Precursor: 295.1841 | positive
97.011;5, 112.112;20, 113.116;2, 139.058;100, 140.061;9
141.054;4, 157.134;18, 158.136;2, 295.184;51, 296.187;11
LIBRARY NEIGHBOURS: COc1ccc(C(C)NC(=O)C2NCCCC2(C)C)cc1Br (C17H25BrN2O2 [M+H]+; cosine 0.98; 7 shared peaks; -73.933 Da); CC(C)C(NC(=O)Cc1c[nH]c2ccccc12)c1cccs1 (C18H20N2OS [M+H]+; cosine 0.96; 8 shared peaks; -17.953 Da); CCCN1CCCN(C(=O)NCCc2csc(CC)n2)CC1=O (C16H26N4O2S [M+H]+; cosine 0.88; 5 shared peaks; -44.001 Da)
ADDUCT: [M+H]+
NEUTRAL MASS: 294.1766
CANDIDATE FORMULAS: C16H26N2OS (+0.8 ppm), C13H24F2N2O3 (+4.5 ppm), C14H31O2PS (-4.8 ppm); 16 CHNOPSFCl formulas within 10 ppm
FORMULA: C16H26N2OS
PRECURSOR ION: C16H27N2OS+
FRAGMENTS: 157.134 C8H17N2O+; 139.058 C8H11S+; 112.112 C7H14N+
GROUPS: amide; tertiary amine; piperidine; thiophene
SMILES: CC1CCN(CC(=O)NC(c2cccs2)C(C)C)CC1
INSTRUMENT: Bruker timsTOF Pro 2
COLLISION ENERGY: 20 eV
CCS: 174.5
